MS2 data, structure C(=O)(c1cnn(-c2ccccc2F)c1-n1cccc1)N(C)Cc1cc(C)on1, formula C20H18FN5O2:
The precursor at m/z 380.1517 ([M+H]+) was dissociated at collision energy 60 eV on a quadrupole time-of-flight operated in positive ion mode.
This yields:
S (30-100%): 93.045 [C5H5N2+]	105.045 [C6H5N2+]	122.041	134.041	159.036 [C9H4FN2+]	172.056	179.061	187.068	199.067	206.072 [C13H8N3+]	225.069	226.077 [C13H9FN3+]	254.072 [C14H9FN3O+]
M (5-30%): 95.030 [C6H4F+]	117.045 [C7H5N2+]	187.030 [C10H4FN2O+]
